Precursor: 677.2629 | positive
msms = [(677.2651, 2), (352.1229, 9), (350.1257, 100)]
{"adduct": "[2M+Na]+", "neutral_mass": "327.1365", "formula": "C13H21N5O3S", "instrument": "Bruker timsTOF Pro 2", "collision_energy": "20/40/60 eV combined", "ccs": "263.7"}
